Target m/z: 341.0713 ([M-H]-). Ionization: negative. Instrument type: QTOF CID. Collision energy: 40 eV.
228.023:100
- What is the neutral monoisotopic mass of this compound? 342.0787
- So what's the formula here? C16H14N4O3S
- What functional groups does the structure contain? carboxylic acid; benzene ring; morpholine; pyrimidine
- Deduced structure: O=C(O)C1COCCN1c1ncnc2c(-c3ccccc3)nsc12
